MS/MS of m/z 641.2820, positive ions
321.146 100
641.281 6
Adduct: [2M+H]+
Neutral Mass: 320.1372
Formula: C16H20N2O5
Instrument: Bruker timsTOF Pro 2
Collision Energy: 20 eV
Ccs: 227.6
